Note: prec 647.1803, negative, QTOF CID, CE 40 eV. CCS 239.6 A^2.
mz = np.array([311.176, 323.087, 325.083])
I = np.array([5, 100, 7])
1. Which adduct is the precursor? [2M-H]-
2. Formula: C15H17FN2O3S
